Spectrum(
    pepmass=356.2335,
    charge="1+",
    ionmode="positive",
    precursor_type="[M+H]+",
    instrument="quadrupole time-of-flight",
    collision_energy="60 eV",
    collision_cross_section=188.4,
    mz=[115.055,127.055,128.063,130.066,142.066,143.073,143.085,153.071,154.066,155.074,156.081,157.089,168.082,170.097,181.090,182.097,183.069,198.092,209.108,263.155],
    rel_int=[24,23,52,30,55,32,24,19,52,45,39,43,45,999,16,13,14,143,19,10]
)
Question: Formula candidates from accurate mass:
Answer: C13H31ClFN7O (-0.1 ppm), C21H29N3O2 (+0.7 ppm), C14H34FN5S2 (+6.4 ppm); 29 CHNOPSFCl formulas within 10 ppm
Question: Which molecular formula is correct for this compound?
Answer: C21H29N3O2
Question: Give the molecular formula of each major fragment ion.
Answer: 198.092 C13H12NO+, 170.097 C12H12N+, 168.082 C12H10N+, 157.089 C11H11N+, 156.081 C11H10N+, 155.074 C11H9N+, 154.066 C11H8N+, 142.066 C10H8N+
Question: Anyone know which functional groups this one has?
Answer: amide; primary amine; benzene ring; pyridine; piperidine
Question: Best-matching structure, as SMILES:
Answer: Cc1nc2ccccc2c(C)c1CC(=O)N1CCC(OCCCN)CC1
